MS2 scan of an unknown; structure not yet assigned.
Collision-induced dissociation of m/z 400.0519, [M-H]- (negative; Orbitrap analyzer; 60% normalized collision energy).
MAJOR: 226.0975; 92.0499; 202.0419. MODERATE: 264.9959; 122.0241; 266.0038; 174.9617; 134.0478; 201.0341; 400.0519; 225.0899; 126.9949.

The [M-H]- assignment implies a neutral mass of 400.0519 + 1.0073 = 401.0592 Da.
Q: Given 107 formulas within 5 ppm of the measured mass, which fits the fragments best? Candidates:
C14H17Cl2N7OS -0.1 ppm, 100%
C10H20N5O6PS2 -0.2 ppm, 100%
C19H16ClN3O3S -2.3 ppm, 100%
Both C19H16ClN3O3S and C14H17Cl2N7OS annotate the same product ions, yet the formula is C19H16ClN3O3S (-2.3 ppm, RDBE 13).
So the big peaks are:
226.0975 C13H12N3O-, loss of C6H3ClO2S
201.0341 C7H9N2O3S-, loss of C12H6ClN
174.9617 C6H4ClO2S-, loss of C13H11N3O
92.0499 C6H6N-, loss of C13H9ClN2O3S
Here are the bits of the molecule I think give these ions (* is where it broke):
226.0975 *Nc1ccc(C(=O)NCc2ccccn2)cc1
201.0341 *NC(=O)c1ccc(NS(*)(=O)=O)cc1
174.9617 *S(=O)(=O)c1cccc(Cl)c1
92.0499 *Cc1ccccn1
Spectrum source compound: Clc1cccc(S(=O)(=O)Nc2ccc(C(=O)NCc3ccccn3)cc2)c1, C19H16ClN3O3S.
